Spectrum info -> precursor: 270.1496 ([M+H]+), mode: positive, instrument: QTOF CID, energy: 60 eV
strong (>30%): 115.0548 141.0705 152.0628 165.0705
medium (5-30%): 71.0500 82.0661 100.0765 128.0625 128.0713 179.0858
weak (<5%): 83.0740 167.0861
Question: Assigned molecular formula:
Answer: C17H19NO2
Question: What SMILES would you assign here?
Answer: c1ccc2cc(CC3CCCN3CC(=O)O)ccc2c1
